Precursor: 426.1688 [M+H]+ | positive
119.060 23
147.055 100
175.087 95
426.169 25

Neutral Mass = 425.1619
Formula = C22H24ClN5O2
Fragments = 175.087 C10H11N2O+, 147.055 C8H7N2O+, 119.060 C7H7N2+
Smiles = O=c1[nH]c2ccccc2n1CCCN1CCC(n2c(=O)[nH]c3cc(Cl)ccc32)CC1
Name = domperidone
Instrument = Orbitrap ID-X
Collision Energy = NCE 20/45/60 merged
